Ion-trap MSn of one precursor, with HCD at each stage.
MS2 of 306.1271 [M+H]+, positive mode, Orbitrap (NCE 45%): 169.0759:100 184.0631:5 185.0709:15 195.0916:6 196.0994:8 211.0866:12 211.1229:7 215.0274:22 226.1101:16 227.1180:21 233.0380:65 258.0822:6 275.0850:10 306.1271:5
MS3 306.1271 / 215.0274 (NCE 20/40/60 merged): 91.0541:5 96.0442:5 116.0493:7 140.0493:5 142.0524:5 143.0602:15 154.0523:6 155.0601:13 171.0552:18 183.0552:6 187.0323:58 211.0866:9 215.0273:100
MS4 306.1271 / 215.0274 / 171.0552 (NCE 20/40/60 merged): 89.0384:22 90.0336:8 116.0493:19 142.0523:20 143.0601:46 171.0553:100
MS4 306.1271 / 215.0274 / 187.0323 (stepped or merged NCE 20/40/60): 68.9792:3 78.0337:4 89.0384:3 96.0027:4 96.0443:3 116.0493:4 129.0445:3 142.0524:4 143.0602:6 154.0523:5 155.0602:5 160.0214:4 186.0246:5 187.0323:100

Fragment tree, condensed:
C15H20N3O2S+, minus C4H13NO gives C11H7N2OS+, minus CS gives C10H7N2O+
C15H20N3O2S+, minus C4H13NO gives C11H7N2OS+, minus CO gives C10H7N2S+
{"formula": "C15H19N3O2S", "smiles": "CNS(=O)(=O)c1cccnc1Nc1cccc(C(C)C)c1"}
